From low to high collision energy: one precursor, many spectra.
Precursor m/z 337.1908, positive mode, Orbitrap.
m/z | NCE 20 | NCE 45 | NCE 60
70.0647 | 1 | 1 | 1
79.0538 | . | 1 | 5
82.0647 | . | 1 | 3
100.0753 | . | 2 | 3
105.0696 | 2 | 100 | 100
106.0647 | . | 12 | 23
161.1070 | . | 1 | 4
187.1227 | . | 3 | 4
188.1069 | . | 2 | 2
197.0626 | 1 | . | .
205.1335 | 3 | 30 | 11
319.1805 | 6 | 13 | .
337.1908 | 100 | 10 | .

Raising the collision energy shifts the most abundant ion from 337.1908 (C21H25N2O2+) to 105.0696 (C8H9+).
{"adduct": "[M+H]+", "formula": "C21H24N2O2", "smiles": "Cc1cccc(CC(=O)Nc2ccc(C)c(N3CCCCC3=O)c2)c1"}
